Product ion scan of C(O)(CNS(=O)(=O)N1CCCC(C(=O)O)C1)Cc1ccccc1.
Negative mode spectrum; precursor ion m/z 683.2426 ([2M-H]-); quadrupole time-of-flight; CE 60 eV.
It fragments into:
212.039	100
128.072	19
190.018	19
91.981	6
297.128	3
110.061	3
148.044	2
CCS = 245.4
